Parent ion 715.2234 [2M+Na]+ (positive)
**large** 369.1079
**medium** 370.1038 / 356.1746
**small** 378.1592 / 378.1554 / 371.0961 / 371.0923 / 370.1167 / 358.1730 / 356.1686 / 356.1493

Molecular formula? C15H20F2N2O3S
MS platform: Bruker timsTOF Pro 2
Collision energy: 20 eV
CCS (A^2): 246.2
